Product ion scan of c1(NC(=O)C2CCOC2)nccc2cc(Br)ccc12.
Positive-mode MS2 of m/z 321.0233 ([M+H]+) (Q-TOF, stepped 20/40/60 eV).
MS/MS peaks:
m/z = 127.0424; relInt = 14
m/z = 144.0691; relInt = 7
m/z = 205.9608; relInt = 49
m/z = 222.9875; relInt = 89
m/z = 234.9872; relInt = 12
m/z = 248.9665; relInt = 6
m/z = 303.0142; relInt = 5
m/z = 321.0244; relInt = 100
Ion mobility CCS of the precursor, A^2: 161.5
